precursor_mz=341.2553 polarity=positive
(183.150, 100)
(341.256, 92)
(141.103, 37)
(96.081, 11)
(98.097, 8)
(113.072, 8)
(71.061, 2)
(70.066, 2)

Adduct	[M+H]+
Neutral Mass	340.2474
Formula	C17H32N4O3
Fragments	183.150 C10H19N2O+; 141.103 C7H13N2O+; 113.072 C5H9N2O+; 98.097 C6H12N+; 96.081 C6H10N+
Rdbe	4
Smiles	CCOC(=O)N1CCN(C(=O)NCC2CCCN(C(C)C)C2)CC1
Name	ethyl 4-({[1-(propan-2-yl)piperidin-3-yl]methyl}carbamoyl)piperazine-1-carboxylate
Instrument	Bruker timsTOF Pro 2
Collision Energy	stepped 20/40/60 eV
Ccs	175.2
